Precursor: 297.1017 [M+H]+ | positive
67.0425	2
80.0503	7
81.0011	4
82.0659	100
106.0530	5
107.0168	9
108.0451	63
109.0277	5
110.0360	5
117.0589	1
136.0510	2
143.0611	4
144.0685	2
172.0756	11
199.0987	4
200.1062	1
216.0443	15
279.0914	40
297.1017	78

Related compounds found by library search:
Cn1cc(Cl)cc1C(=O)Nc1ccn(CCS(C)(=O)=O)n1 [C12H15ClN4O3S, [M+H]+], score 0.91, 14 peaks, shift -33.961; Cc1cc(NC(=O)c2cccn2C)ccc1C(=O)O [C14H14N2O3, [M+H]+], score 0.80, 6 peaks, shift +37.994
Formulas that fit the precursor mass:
C12H16N4O3S (+0.4 ppm), C7H16F4N4O2S (+4.8 ppm), C11H19Cl2FN4 (-9.0 ppm); 42 CHNOPSFCl formulas within 10 ppm
Provide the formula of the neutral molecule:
C12H16N4O3S
Assigned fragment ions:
279.0914 C12H15N4O2S+, 108.0451 C6H6NO+, 82.0659 C5H8N+
What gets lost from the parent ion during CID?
H2O (water) to 279.0914
Which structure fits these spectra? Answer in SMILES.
Cn1cccc1C(=O)Nc1ccn(CCS(C)(=O)=O)n1
Identify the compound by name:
N-[1-(2-methanesulfonylethyl)-1H-pyrazol-3-yl]-1-methyl-1H-pyrrole-2-carboxamide
Instrument:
Bruker timsTOF Pro 2
CE:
stepped 20/40/60 eV
Collision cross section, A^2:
166.7
